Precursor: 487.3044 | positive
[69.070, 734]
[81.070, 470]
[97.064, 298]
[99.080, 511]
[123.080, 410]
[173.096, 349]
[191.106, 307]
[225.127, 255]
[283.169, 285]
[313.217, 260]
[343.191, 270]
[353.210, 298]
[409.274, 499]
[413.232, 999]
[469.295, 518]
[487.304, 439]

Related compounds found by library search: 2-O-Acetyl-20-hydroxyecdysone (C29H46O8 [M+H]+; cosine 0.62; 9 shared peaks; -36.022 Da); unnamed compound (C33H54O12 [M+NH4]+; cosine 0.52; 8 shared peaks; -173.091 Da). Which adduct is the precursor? [M+H-2H2O]+. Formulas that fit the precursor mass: C29H46O8 (-1.9 ppm), C24H43N8O3P (-2.5 ppm), C25H50N2O5S2 (+4.1 ppm); 72 CHNOPSFCl formulas within 5 ppm. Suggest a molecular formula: C29H46O8. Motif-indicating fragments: 69.070 = prenyl cation. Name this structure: 3-O-Acetyl-20-hydroxyecdysone. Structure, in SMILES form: CC(=O)OC1CC2C(=O)C=C3C(CCC4(C)C(C(C)(O)C(O)CCC(C)(C)O)CCC34O)C2(C)CC1O. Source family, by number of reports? Asteraceae. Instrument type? Orbitrap ID-X, MSn scans merged into one pseudo-MS2. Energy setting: NCE 20/30/40/60 merged.
